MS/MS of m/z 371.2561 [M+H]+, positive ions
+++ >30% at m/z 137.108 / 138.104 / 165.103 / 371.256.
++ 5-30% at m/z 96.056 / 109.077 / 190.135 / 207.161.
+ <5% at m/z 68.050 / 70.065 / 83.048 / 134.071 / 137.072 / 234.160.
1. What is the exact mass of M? 370.2481
2. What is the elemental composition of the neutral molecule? C20H30N6O
3. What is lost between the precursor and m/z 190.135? C9H15N3O
4. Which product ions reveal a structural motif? 70.065 = pyrrolinium (proline/pyrrolidine immonium)
5. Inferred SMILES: C1CCCc2nnc(C3CCCN3C(=O)Cc3c(C)nn(CC)c3C)n2C1
6. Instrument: Bruker timsTOF Pro 2
7. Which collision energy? stepped 20/40/60 eV
8. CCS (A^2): 189.1
